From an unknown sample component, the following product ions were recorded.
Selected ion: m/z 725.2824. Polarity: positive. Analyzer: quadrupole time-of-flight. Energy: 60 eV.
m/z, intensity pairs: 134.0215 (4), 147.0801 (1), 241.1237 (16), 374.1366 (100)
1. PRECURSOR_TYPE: [2M+Na]+
2. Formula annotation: C21H21NO4
3. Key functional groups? amide, methoxy, benzene ring, furan
4. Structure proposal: COc1ccc(CC(NC(=O)c2ccoc2)c2ccc(OC)cc2)cc1
